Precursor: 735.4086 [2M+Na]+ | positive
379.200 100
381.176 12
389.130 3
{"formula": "C21H28N2O3", "precursor_ion": "C42H56N4NaO6+", "fragments": "379.200 C21H28N2NaO3+", "instrument": "Bruker timsTOF Pro 2", "collision_energy": "60 eV", "ccs": "256.9"}
